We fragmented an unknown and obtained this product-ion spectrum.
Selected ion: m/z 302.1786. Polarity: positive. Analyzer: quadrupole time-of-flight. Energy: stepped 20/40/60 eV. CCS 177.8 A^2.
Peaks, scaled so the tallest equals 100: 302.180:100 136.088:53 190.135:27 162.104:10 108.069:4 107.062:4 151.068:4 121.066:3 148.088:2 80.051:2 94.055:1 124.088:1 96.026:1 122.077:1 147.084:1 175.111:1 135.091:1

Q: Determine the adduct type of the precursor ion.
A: [M+H]+
Q: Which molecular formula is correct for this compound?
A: C16H20FN5
Q: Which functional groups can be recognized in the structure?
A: pyridine, piperidine, pyrimidine, aryl fluoride
Q: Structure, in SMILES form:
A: C1CC(Nc2ccc(F)cn2)CCN1c1cc(CC)ncn1
